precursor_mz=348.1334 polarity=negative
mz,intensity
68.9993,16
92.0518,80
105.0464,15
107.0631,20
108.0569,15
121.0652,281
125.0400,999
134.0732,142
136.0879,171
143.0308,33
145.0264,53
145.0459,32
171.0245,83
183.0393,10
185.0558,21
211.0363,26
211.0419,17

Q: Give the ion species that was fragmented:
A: [M-H]-
Q: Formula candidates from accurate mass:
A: C18H18F3N3O (+1.4 ppm), C15H19F4N3O2 (-1.9 ppm), C12H21ClFN7O2 (-6.5 ppm), C14H23NO9 (+9.7 ppm); 63 CHNOPSFCl formulas within 10 ppm
Q: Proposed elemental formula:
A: C18H18F3N3O
Q: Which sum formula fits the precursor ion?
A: C18H17F3N3O-
Q: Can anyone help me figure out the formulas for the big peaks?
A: 145.0459 C10H6F-; 145.0264 C7H4F3-; 143.0308 C10H4F-; 136.0879 C7H10N3-; 125.0400 C10H5-
Q: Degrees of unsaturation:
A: 10
Q: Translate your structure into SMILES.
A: Cn1nc2c(c1NC(=O)C1CC1c1ccccc1C(F)(F)F)CCC2
Q: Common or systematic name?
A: N-{2-methyl-2H,4H,5H,6H-cyclopenta[c]pyrazol-3-yl}-2-[2-(trifluoromethyl)phenyl]cyclopropane-1-carboxamide
Q: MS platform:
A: Bruker timsTOF Pro 2
Q: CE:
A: 60 eV
Q: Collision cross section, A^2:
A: 186.9
